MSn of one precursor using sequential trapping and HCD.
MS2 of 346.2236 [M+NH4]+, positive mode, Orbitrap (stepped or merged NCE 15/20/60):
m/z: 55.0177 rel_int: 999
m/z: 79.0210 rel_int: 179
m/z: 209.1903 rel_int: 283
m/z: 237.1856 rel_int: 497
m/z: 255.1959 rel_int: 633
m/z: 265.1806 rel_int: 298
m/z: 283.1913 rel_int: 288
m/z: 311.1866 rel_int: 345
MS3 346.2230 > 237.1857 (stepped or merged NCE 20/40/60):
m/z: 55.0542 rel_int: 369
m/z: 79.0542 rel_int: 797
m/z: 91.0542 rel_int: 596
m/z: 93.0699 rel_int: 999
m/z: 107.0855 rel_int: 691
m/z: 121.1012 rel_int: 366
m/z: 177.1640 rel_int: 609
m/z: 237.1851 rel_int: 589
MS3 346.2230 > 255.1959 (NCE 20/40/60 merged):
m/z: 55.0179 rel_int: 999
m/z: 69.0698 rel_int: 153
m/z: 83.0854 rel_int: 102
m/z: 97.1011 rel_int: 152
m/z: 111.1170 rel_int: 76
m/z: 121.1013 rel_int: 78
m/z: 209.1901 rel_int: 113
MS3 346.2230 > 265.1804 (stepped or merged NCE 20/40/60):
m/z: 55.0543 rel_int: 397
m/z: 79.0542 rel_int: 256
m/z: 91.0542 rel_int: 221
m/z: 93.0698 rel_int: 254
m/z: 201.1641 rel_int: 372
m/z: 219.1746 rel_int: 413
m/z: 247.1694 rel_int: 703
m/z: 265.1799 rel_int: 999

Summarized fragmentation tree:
C17H32NO6+ -(C2H7NO4)-> C15H25O2+
C17H32NO6+ -(C2H5NO3)-> C15H27O3+
C17H32NO6+ -(CH7NO3)-> C16H25O3+
Question: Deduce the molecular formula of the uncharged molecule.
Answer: C17H28O6
Question: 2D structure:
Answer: CCCCCCCCCCC(C(=O)O)C1(C(=O)O)CCC(=O)O1
Question: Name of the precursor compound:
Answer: Spiculisporic acid
